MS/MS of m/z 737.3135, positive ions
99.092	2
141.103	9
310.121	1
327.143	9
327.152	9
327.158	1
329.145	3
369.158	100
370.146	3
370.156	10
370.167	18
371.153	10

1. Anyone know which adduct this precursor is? [2M+H]+
2. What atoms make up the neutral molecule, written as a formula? C16H24N4O4S
3. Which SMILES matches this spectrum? C1CN(C(C)=O)CCN1CC(=O)Nc1cc(S(N)(=O)=O)cc(C)c1C
4. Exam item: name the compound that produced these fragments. 2-(4-acetylpiperazin-1-yl)-N-(2,3-dimethyl-5-sulfamoylphenyl)acetamide
5. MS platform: Bruker timsTOF Pro 2
6. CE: 40 eV
7. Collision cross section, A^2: 257.0
